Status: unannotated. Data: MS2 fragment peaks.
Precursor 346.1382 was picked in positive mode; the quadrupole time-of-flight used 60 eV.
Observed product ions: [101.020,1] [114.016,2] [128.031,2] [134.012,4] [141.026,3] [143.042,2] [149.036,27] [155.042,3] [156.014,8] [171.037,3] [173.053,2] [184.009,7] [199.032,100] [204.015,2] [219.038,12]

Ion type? [M+H]+. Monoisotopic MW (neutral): 345.1300. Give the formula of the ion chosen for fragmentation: C15H19F3N3O3+. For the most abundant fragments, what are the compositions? 219.038 C8H6F3N2O2+, 155.042 C7H5F2N2+. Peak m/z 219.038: C8H6F3N2O2+. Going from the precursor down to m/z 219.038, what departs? C7H13NO. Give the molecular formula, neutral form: C15H18F3N3O3. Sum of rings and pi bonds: 7. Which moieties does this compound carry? methoxy; urea; pyridine; morpholine; trifluoromethyl. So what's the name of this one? 3-cyclopropyl-N-[4-methoxy-6-(trifluoromethyl)pyridin-3-yl]morpholine-4-carboxamide. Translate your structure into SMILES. n1cc(NC(=O)N2CCOCC2C2CC2)c(OC)cc1C(F)(F)F.
